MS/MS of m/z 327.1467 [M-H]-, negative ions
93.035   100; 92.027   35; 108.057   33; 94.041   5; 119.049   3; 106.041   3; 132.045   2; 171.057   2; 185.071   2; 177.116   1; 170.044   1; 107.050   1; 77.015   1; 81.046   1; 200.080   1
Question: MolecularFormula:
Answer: C17H20N4O3
Question: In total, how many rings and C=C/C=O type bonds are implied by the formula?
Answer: 10
Question: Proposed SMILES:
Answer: O=C(O)c1cccc(OCCN2CCN(c3ncccn3)CC2)c1
Question: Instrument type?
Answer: Bruker timsTOF Pro 2
Question: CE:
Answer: 60 eV
Question: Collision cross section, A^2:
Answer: 187.2
